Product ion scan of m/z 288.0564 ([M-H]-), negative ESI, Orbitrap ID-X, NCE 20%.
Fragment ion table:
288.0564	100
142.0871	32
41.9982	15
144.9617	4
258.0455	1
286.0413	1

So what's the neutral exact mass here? 289.0636. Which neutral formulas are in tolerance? C13H17Cl2NO2 (+0.1 ppm), C10H5F2N9 (+0.3 ppm), C11H13ClFN3O3 (+2.5 ppm), C10H18Cl2FNO3 (-3.8 ppm), C10H16N3O3PS (-4.6 ppm); 22 CHNOPSFCl formulas within 5 ppm. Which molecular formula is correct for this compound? C13H17Cl2NO2. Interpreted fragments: 144.9617 C6H3Cl2-; 142.0871 C7H12NO2-; 41.9982 CNO-. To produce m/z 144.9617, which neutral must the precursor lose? C7H13NO2. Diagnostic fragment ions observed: 41.9982 = cyanate. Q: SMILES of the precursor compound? CC(C)CC(CO)NC(=O)c1cc(Cl)cc(Cl)c1.
